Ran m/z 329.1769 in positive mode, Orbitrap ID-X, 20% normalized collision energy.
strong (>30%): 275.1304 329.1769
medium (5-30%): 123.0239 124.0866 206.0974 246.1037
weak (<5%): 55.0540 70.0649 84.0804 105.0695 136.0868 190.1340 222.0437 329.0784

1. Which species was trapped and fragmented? [M+H]+
2. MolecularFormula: C18H21FN4O
3. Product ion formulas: 275.1304 C14H16FN4O+, 206.0974 C12H13FNO+, 124.0866 C6H10N3+, 123.0239 C7H4FO+
4. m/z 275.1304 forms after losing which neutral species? C4H6
5. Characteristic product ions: 84.0804 = tetrahydropyridinium (piperidine type)
6. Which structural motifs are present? amide, benzene ring, piperidine, aryl fluoride
7. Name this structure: 2-[4-(CYCLOPROPYLMETHYL)-4H-1,2,4-TRIAZOL-3-YL]-1-(2-FLUOROBENZOYL)PIPERIDINE
8. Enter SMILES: O=C(c1ccccc1F)N1CCCCC1c1nncn1CC1CC1
